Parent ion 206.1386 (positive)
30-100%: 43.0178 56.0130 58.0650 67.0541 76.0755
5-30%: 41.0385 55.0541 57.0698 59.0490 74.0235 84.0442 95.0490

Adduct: [M+H]+
Formula: C9H19NO4
Precursor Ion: C9H20NO4+
Smiles: CC(C)(CO)C(O)C(=O)NCCCO
Instrument: Orbitrap ID-X
Collision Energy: 60% (normalized)
